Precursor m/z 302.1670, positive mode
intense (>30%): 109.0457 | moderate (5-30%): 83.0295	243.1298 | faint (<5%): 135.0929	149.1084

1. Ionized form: [M+H]+
2. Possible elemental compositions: C17H20FN3O (+2.3 ppm), C15H25FNO2P (-3.2 ppm), C7H18F3N9O (+3.6 ppm), C12H20F5N3 (+6.6 ppm); 20 CHNOPSFCl formulas within 10 ppm
3. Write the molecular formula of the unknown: C17H20FN3O
4. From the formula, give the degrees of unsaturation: 9
5. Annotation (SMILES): Cc1nn(Cc2cccc(F)c2)c(C)c1C1CCCC(=O)N1
6. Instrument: Bruker timsTOF Pro 2
7. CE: 40 eV
8. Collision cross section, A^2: 176.7
